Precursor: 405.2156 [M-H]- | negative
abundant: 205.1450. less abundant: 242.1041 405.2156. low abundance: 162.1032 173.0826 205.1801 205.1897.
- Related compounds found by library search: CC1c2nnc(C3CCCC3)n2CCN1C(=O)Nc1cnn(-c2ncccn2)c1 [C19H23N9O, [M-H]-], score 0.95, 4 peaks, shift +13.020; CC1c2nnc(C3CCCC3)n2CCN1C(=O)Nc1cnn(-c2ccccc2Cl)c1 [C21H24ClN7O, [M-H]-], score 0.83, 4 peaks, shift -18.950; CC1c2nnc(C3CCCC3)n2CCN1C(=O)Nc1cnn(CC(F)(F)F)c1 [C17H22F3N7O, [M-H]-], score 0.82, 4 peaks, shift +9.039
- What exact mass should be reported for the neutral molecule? 406.2230
- Formulas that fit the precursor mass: C21H26N8O (-0.2 ppm), C19H36FN2O2PS (+2.4 ppm), C14H32F2N4O7 (-2.5 ppm), C11H32FN8O5P (+2.8 ppm), C18H27FN8O2 (-3.0 ppm); 32 CHNOPSFCl formulas within 5 ppm
- Predicted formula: C21H26N8O
- What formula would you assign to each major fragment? 242.1041 C12H12N5O-; 205.1450 C11H17N4-
- Any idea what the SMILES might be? CC1c2nnc(C3CCCC3)n2CCN1C(=O)Nc1ccn(Cc2ccncc2)n1
- MS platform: Orbitrap ID-X
- Energy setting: NCE 20
